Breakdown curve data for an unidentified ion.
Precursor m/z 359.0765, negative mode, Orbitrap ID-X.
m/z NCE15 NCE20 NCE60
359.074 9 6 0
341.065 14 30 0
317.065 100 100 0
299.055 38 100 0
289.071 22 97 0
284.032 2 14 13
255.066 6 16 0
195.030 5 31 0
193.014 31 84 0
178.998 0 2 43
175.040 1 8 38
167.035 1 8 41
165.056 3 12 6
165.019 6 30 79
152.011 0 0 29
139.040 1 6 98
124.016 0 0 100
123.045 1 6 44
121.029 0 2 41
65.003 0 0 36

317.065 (C16H13O7-) rules the low-energy spectrum, and 124.016 (C6H4O3-) rules the high-energy one.
Q: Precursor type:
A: [M-H]-
Q: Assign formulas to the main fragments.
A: 341.065 C18H13O7-; 317.065 C16H13O7-; 299.055 C16H11O6-; 289.071 C15H13O6-; 284.032 C15H8O6-; 255.066 C15H11O4-; 195.030 C9H7O5-; 193.014 C9H5O5-
Q: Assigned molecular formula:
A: C18H16O8
Q: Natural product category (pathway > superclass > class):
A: Shikimates and Phenylpropanoids / Flavonoids
Q: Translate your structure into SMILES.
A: COc1cc(O)c2c(c1)OC(c1ccc(O)c(O)c1)C(OC(C)=O)C2=O
Q: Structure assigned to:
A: 3-O-acetylpadmatin
